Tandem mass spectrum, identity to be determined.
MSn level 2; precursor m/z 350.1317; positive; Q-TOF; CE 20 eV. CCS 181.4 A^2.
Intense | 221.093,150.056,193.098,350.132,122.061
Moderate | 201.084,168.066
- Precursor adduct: [M+H]+
- Formula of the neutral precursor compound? C17H17F2N3O3
- What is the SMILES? COc1cccc(CC(=O)N(C)CC(=O)Nc2cc(F)cc(F)c2)n1
